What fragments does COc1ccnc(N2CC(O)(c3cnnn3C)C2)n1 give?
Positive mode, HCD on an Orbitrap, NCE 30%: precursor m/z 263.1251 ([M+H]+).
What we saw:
High, >30%: 70.0648 82.0648 109.0393 [C5H5N2O+] 110.0596 138.0658 [C6H8N3O+] 152.0815 [C7H10N3O+] 176.0816 180.0765 [C8H10N3O2+]
Mid, 5-30%: 56.0492 [C3H6N+] 70.0284 [C3H4NO+] 107.0600 [C6H7N2+] 126.0658 [C5H8N3O+] 127.0498 135.0550 [C7H7N2O+] 148.0866 [C8H10N3+] 164.0816 [C8H10N3O+] 166.0972 [C8H12N3O+] 188.0816 202.0846 204.0765
